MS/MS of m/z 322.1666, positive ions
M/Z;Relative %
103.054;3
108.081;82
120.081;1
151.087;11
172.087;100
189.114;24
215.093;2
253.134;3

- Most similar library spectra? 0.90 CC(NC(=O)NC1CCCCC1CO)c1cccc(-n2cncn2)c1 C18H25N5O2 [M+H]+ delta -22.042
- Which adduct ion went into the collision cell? [M+H]+
- Formulas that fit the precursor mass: C12H24ClF4N3 (-0.5 ppm), C15H28FNOS2 (-1.0 ppm), C18H19N5O (+1.1 ppm); 12 CHNOPSFCl formulas within 5 ppm
- Best-fit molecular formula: C18H19N5O
- Which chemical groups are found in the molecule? urea; benzene ring
- Propose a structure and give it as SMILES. Cc1cccc(NC(=O)NC(Cn2nccn2)c2ccccc2)c1
- Instrument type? Orbitrap ID-X
- Collision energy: 20% (normalized)
